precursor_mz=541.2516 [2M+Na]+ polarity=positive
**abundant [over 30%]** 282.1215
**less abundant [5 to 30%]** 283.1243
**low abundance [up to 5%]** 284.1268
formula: C14H17N3O2
fragments: 282.1215 C14H17N3NaO2+
instrument: Bruker timsTOF Pro 2
collision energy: 20 eV
ccs: 227.3
